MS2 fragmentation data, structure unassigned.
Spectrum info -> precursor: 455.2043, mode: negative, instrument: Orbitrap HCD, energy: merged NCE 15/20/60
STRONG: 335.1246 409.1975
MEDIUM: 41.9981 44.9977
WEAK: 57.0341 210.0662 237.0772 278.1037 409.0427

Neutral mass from [M+HCOO]-: 455.2043 - 44.9982 = 410.2061 Da.
Of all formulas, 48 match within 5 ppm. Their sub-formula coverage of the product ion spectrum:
C19H28F2N6S -0.8 ppm, 99%
C15H27N10O2P +1.2 ppm, 99%
C21H26N6O3 -1.3 ppm, 99%
C16H26F4N6O2 +1.9 ppm, 99%
C16H29F3N6OS -3.6 ppm, 99%
C21H26N6O3 and C19H28F2N6S tie on the fragments. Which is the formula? C21H26N6O3 (-1.3 ppm, RDBE 12).
Which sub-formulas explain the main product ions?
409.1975 C21H25N6O3-, loss of formic acid from the adduct (CH2O2)
335.1246 C17H15N6O2-, loss of C5H12O3
57.0341 C3H5O-, loss of C19H22N6O4
44.9977 CHO2-, loss of C21H26N6O3
41.9981 CNO-, loss of C21H27N5O4; cyanate
Cleavage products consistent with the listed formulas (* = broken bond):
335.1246 *C(=O)N(C)CCNc1ccc2ncc(-c3ccc(C(N)=O)cc3)n2n1
The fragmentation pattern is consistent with CN(CCNc1ccc2ncc(-c3ccc(C(N)=O)cc3)n2n1)C(=O)OC(C)(C)C, formula C21H26N6O3.
